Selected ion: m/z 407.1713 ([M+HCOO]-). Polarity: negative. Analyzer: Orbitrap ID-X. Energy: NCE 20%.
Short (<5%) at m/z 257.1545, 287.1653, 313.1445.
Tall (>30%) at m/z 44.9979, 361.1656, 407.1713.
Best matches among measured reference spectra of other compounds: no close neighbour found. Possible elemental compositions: C20H26O6 (+0.4 ppm), C11H20F2N10O2 (-2.2 ppm), C12H24FN8O2P (-3.6 ppm), C15H26F4O5 (+4.0 ppm), C10H27FN6O5S (-4.6 ppm); 34 CHNOPSFCl formulas within 5 ppm. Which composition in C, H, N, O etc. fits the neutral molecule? C20H26O6. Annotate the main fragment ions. 361.1656 C20H25O6-; 313.1445 C19H21O4-; 44.9979 CHO2-. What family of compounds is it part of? Lipids and lipid-like molecules > Prenol lipids. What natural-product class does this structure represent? Terpenoids; Diterpenoids. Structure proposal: C=C1C(=O)C23CC1CC(O)C2C12COC(O)C1C(C)(C)CCC2OC3=O. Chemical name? Nodosin. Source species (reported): Isodon sculponeatus, Isodon japonicus and others.
